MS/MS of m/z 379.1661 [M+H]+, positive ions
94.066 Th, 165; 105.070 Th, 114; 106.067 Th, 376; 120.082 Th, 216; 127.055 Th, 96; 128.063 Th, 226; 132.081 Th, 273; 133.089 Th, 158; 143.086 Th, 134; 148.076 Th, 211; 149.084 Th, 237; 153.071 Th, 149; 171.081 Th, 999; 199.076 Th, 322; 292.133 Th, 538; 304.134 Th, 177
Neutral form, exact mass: 378.1580
Assigned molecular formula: C22H22N2O4
Determine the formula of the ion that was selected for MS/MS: C22H23N2O4+
Proposed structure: COC(=O)NCc1ccc(NC(=O)C(C)Oc2cccc3ccccc23)cc1
Name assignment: methyl N-({4-[2-(naphthalen-1-yloxy)propanamido]phenyl}methyl)carbamate
Instrument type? Bruker timsTOF Pro 2
Which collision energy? 20/40/60 eV combined
Collision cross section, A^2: 200.2
